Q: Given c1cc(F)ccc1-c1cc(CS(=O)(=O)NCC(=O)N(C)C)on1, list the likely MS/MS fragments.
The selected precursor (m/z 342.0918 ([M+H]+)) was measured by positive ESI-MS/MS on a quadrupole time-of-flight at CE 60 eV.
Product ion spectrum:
164.0513:13[C9H7FNO+] 148.0566:38[C9H7FN+] 146.0535:8 135.0484:5 134.0407:4[C8H5FN+] 128.0508:11 123.0367:6 123.0248:38 122.0413:57 121.0457:12 109.0459:14[C7H6F+] 103.0873:5[C4H11N2O+] 101.0394:25 95.0300:100[C6H4F+] 75.0240:14 74.0167:6
Collision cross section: 178.5
